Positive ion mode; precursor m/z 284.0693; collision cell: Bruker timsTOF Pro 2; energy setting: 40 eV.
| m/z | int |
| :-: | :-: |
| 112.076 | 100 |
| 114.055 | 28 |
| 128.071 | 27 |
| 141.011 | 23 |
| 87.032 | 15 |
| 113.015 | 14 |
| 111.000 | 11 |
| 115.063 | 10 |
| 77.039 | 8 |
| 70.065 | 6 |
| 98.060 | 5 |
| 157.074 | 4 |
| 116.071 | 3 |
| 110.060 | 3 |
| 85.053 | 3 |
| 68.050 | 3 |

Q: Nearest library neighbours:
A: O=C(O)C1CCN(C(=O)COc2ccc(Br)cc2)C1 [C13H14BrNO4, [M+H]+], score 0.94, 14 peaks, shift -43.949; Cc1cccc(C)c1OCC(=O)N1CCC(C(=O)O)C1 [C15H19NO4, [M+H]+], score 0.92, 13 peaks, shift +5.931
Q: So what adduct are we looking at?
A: [M+H]+
Q: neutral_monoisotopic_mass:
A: 283.0611
Q: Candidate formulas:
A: C13H14ClNO4 (+3.1 ppm), C12H14NO5P (+3.8 ppm), C7H15ClN5O3P (+6.8 ppm), C9H18NO5PS (-8.1 ppm); 40 CHNOPSFCl formulas within 10 ppm
Q: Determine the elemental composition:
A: C13H14ClNO4
Q: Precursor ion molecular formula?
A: C13H15ClNO4+
Q: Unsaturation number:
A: 7
Q: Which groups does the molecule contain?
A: carboxylic acid, amide, benzene ring, pyrrolidine, aryl chloride
Q: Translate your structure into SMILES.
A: O=C(O)C1CCN(C(=O)COc2ccccc2Cl)C1
